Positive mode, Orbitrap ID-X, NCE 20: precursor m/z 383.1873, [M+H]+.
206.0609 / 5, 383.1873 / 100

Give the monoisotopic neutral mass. 382.1805. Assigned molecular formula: C21H23FN4O2. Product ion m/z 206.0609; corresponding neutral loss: C10H15N3. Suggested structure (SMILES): Cc1ccncc1N1CCN(C(=O)c2cc(N3CCCC3=O)ccc2F)CC1.
